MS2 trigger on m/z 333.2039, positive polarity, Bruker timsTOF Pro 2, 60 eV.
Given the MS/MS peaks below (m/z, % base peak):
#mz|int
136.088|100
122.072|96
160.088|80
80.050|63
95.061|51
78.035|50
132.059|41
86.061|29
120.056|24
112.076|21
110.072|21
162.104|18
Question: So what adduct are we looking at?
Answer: [M+H]+
Question: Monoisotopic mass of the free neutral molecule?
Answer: 332.1961
Question: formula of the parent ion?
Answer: C16H25N6O2+
Question: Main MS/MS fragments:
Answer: 160.088 C9H10N3+, 136.088 C7H10N3+, 122.072 C6H8N3+, 95.061 C5H7N2+, 80.050 C5H6N+
Question: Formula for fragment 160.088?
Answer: C9H10N3+
Question: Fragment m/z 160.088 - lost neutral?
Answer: C7H15N3O2
Question: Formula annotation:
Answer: C16H24N6O2
Question: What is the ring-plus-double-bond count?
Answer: 8
Question: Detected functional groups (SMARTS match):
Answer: methoxy; tertiary amine; pyrrolidine
Question: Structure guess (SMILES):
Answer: COC1CC(c2nc(C3CC3)n[nH]2)N(Cc2noc(C(C)C)n2)C1
